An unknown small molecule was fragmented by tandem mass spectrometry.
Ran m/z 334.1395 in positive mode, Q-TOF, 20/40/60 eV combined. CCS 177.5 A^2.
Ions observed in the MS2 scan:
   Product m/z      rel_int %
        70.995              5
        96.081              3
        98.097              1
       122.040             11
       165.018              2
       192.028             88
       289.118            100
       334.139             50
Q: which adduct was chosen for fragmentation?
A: [M+H]+
Q: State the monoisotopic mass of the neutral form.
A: 333.1311
Q: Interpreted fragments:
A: 289.118 C16H18FN2S+; 192.028 C10H7FNS+
Q: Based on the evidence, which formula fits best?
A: C17H20FN3OS
Q: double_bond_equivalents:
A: 9
Q: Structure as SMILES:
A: CC1(C(N)=O)CCCCN1Cc1csc(-c2ccc(F)cc2)n1
